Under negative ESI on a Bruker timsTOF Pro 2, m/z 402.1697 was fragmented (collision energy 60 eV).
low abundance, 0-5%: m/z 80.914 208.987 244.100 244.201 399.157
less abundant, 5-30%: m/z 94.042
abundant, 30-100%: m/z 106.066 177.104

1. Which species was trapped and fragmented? [M+Cl]-
2. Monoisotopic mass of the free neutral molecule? 367.2008
3. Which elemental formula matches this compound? C20H25N5O2
4. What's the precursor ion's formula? C20H25ClN5O2-
5. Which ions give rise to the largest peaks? 177.104 C10H13N2O-, 106.066 C7H8N-, 94.042 C4H4N3-
6. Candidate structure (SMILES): Cc1ccc(NC(=O)CN(C)C(=O)C2CCN(c3cnccn3)CC2)cc1
